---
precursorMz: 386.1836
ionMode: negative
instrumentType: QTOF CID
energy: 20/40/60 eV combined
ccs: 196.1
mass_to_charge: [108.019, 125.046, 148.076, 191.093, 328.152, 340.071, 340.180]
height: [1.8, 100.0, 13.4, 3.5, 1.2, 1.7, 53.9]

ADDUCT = [M+HCOO]-
FORMULA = C18H23N5O2
GROUPS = amide; aniline nitrogen; benzene ring; piperidine; imidazole
SMILES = c1ccc(C)c(C(=O)N2CCC(n3cnc(C(N)=O)c3N)CC2)c1C
NAME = 5-amino-1-[1-(2,6-dimethylbenzoyl)piperidin-4-yl]-1H-imidazole-4-carboxamide
